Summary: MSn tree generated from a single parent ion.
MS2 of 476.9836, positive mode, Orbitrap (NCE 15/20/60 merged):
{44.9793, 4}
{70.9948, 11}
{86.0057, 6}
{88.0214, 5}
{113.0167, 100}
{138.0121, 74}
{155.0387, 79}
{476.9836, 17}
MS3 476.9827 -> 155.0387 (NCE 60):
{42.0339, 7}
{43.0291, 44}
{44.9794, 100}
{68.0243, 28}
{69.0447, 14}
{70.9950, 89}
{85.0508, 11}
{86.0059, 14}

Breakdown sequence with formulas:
C14H18BrN6O2S3+ -(C9H11BrN2O2S2)-> C5H7N4S+
Adduct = [M+H]+
Formula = C14H17BrN6O2S3
Class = Benzenesulfonamides
Smiles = NC(N)=Nc1nc(CSCCN=CNS(=O)(=O)c2ccc(Br)cc2)cs1
Name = Ebrotidine
